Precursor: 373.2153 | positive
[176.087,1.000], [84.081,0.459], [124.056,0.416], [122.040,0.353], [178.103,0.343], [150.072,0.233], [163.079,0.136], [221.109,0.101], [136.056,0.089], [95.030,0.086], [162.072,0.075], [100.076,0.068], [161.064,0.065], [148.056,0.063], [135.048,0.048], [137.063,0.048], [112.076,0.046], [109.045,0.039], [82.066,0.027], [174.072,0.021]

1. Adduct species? [M+H]+
2. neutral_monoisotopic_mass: 372.2074
3. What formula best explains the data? C19H25FN6O
4. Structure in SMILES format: O=C(NCC1CCN(c2ccc(F)cc2)C1)N1CCCC1Cn1cncn1
5. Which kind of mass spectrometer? Bruker timsTOF Pro 2
6. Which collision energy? 60 eV
7. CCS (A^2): 184.7
